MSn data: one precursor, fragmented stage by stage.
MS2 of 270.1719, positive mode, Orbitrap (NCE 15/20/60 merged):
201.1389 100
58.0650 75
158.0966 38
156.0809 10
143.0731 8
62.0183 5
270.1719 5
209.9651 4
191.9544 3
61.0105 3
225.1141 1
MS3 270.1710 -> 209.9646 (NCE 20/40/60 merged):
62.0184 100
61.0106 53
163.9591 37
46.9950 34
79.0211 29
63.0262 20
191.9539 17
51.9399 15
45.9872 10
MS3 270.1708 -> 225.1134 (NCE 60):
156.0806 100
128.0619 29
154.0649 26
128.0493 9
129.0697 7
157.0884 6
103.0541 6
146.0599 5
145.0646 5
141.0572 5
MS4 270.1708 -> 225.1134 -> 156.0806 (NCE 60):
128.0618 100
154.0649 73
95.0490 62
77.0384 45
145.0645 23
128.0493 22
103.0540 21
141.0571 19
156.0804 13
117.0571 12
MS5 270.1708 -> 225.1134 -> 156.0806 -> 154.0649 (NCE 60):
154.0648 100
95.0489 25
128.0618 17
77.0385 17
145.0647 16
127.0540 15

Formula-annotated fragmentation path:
C15H20N5+ -(C2H7N)-> C13H13N4+ -(C2H3N3)-> C11H10N+ -(H2)-> C11H8N+
Which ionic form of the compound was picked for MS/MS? [M+H]+. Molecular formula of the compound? C15H19N5. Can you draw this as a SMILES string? CN(C)CCc1c[nH]c2ccc(Cn3cncn3)cc12. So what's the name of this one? rizatriptan.
